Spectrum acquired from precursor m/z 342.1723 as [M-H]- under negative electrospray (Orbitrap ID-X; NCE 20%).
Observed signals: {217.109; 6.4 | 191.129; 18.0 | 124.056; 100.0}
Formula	C18H22FN5O
Smiles	Cc1ccc(NC(=O)Nc2c(C)nc(N3CCCC3)nc2C)cc1F
